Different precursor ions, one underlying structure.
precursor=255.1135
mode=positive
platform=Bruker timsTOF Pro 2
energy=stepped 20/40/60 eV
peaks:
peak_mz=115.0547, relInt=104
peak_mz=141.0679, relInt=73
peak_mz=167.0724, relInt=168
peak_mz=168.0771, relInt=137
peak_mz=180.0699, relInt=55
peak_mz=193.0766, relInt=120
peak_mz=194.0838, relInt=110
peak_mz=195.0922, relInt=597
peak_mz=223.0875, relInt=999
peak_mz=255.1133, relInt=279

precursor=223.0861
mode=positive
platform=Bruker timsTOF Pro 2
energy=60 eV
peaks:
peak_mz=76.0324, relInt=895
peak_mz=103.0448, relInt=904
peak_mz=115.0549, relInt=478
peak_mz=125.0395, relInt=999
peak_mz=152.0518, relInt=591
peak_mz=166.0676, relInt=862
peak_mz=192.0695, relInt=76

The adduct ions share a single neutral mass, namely 254.1062 from 255.1135 as [M+H]+; 254.1050 from 223.0861 as [M+H-CH3OH]+.
Provide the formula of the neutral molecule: C15H14N2O2. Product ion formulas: from the [M+H]+ precursor, 223.0875 C14H11N2O+, 195.0922 C13H11N2+, 194.0838 C13H10N2+, 193.0766 C13H9N2+, 115.0547 C9H7+. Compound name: methyl 4-[2-(pyrazin-2-yl)prop-1-en-1-yl]benzoate. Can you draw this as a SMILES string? COC(=O)c1ccc(C=C(C)c2cnccn2)cc1.
